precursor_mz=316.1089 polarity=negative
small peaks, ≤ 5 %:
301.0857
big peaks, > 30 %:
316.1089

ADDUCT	[M-H]-
CANDIDATE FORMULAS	C11H16F5N3O2 (-0.3 ppm), C19H15N3O2 (-0.8 ppm), C10H21ClFN3O5 (+2.5 ppm), C16H16FN3O3 (-4.4 ppm); 27 CHNOPSFCl formulas within 5 ppm
FORMULA	C19H15N3O2
SMILES	COc1cccc(-c2cc3nc(-c4ccccc4)cc(=O)n3[nH]2)c1
INSTRUMENT	Orbitrap ID-X
COLLISION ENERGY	20% (normalized)
